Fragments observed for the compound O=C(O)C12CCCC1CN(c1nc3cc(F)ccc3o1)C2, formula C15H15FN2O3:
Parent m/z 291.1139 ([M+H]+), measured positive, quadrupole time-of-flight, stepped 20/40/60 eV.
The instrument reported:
w (0-5%)	111.0247 81.0705 83.0298 203.0629 79.0548 95.0297 138.0351
m (5-30%)	165.0466 153.0465 273.1043 93.0705 91.0548 77.0393
s (30-100%)	291.1150 245.1093
